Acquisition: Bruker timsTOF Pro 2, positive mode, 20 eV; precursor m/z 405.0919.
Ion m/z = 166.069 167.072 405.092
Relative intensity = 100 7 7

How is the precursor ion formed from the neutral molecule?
[M+H]+
Anyone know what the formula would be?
C17H19F3N2O2S2
Candidate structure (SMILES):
Cc1csc(C2(NS(=O)(=O)Cc3cccc(C(F)(F)F)c3)CCCC2)n1
Title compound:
N-[1-(4-methyl-1,3-thiazol-2-yl)cyclopentyl]-1-[3-(trifluoromethyl)phenyl]methanesulfonamide
